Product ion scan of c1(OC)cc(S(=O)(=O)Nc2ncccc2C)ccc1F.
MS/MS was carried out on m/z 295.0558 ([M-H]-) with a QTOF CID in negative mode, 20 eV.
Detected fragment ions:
strong (>30%): 295.056 [C13H12FN2O3S-] 216.071
medium (5-30%): 231.094 189.003 [C7H6FO3S-]
Collision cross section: 164.8
